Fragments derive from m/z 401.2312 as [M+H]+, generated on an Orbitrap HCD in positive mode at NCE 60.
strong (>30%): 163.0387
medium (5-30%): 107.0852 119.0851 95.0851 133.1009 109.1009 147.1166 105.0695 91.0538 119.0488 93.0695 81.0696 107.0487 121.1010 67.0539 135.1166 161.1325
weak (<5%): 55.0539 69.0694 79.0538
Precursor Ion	C24H33O5+
Formula	C24H32O5
Np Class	Shikimates and Phenylpropanoids / Coumarins / Simple coumarins
Name	7-[(2,6-dihydroxy-2,5,5,8a-tetramethyl-3,4,4a,6,7,8-hexahydro-1H-naphthalen-1-yl)methoxy]chromen-2-one
Smiles	CC1(O)CCC2C(C)(C)C(O)CCC2(C)C1COc1ccc2ccc(=O)oc2c1
